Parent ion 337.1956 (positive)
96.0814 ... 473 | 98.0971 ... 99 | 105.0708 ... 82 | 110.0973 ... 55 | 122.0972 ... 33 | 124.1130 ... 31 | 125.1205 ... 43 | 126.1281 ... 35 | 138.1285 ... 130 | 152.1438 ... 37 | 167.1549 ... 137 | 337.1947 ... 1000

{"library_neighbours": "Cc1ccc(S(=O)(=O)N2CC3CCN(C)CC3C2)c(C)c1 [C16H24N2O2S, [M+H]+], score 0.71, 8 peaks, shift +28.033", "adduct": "[M+H]+", "neutral_mass": "336.1871", "formula": "C18H28N2O2S", "smiles": "CCc1ccccc1S(=O)(=O)N1CCC(C2CCN(C)CC2)C1", "instrument": "Bruker timsTOF Pro 2", "collision_energy": "40 eV"}
